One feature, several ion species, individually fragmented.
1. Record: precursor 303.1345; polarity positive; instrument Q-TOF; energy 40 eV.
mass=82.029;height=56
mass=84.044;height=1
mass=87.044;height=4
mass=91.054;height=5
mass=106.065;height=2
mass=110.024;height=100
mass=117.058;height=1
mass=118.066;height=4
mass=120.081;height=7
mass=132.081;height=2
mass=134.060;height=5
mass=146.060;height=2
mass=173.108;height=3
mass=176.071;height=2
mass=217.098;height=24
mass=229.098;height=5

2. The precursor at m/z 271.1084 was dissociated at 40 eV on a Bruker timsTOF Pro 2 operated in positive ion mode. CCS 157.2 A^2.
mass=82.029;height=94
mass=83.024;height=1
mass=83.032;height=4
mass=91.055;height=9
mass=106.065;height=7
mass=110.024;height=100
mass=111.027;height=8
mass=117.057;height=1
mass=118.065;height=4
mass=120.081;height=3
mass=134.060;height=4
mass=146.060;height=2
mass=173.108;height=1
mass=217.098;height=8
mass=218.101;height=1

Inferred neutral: 302.1272 from 303.1345 as [M+H]+, 302.1273 from 271.1084 as [M+H-CH3OH]+
What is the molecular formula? C16H18N2O4. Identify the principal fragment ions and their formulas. from the [M+H]+ precursor, 217.098 C12H13N2O2+; 134.060 C8H8NO+; 120.081 C8H10N+; 110.024 C5H4NO2+; 82.029 C4H4NO+. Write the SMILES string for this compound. c1(C)cc(C(=O)N(CCC(=O)OC)c2ccccc2C)on1.
